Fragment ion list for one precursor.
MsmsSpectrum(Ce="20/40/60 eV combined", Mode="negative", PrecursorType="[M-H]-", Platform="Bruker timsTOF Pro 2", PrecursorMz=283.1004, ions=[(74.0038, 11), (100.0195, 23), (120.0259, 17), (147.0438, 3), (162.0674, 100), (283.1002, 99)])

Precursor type [M-H]-; M(neutral) = 283.1004 + 1.0073 = 284.1077 Da.
Taking C15H13FN4O from the 31 candidates at 10 ppm (+1.2 ppm error, RDBE 11).
Product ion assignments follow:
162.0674 C8H8N3O-, loss of C7H4FN
120.0259 C7H3FN-, loss of C8H9N3O
100.0195 C7H2N-, loss of C8H10FN3O
74.0038 C5N-, loss of C10H12FN3O
Compound: Cc1c(C2CC2)n[nH]c1NC(=O)c1ccc(F)c(C#N)c1; Formula: C15H13FN4O
